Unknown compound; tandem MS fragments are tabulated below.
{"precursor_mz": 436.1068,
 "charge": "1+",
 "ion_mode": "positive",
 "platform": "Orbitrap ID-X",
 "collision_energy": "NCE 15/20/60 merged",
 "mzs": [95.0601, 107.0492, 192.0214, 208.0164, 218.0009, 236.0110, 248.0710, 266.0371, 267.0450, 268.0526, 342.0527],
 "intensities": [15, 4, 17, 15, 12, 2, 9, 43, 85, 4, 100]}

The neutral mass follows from [M+H]+ as 436.1068 - 1.0073 = 435.0995 Da.
Searched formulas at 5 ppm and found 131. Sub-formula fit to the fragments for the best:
C18H15F2N5O6 +1.1 ppm, 100%
C21H17N5O4S -1.4 ppm, 100%
C23H18ClN3O4 +2.2 ppm, 100%
Fragments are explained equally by C23H18ClN3O4 and C18H15F2N5O6; identified formula C23H18ClN3O4 (+2.2 ppm, RDBE 16).
Taking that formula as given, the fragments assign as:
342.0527 C18H13ClNO4+, loss of C5H6N2
268.0526 C16H11ClNO+, loss of C7H8N2O3
266.0371 C16H9ClNO+, loss of C7H10N2O3
248.0710 C16H10NO2+, loss of C7H9ClN2O2
192.0214 C10H7ClNO+, loss of C13H12N2O3
107.0492 C7H7O+, loss of C16H12ClN3O3
95.0601 C5H7N2+, loss of C18H12ClNO4
Likely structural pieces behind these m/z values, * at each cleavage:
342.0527 *C(c1ccccc1OCC(=O)O)c1cc(Cl)c2cccnc2c1O
268.0526 *c1ccccc1C(*)c1cc(Cl)c2cccnc2c1O
266.0371 *c1ccccc1C(*)c1cc(Cl)c2cccnc2c1O
192.0214 *C(*)c1cc(Cl)c2cccnc2c1O
Superclass/class: Organoheterocyclic compounds > Quinolines and derivatives > Hydroxyquinolines
The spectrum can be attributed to Mcl1-IN-1, C23H18ClN3O4, O=C(O)COc1ccccc1C(Nc1ccccn1)c1cc(Cl)c2cccnc2c1O.
